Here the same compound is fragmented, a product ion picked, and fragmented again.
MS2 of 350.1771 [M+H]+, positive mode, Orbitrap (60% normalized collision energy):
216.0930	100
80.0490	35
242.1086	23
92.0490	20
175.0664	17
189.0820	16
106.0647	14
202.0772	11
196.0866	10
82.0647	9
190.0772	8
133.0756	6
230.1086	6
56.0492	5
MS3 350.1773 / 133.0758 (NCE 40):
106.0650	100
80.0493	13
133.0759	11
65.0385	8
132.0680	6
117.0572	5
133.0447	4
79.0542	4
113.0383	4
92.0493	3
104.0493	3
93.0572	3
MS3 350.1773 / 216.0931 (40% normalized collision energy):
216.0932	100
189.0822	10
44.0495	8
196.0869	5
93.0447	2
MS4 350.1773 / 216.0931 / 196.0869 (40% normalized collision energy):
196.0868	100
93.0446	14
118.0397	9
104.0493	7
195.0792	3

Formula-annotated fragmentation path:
C20H21FN5+, minus C12H12FN3 gives C8H9N2+
C20H21FN5+, minus C8H10N2 gives C12H11FN3+, minus FH gives C12H10N3+
formula	C20H20FN5
smiles	Fc1c(-c2ccccc2)ncnc1N1CCN(Cc2ccncc2)CC1
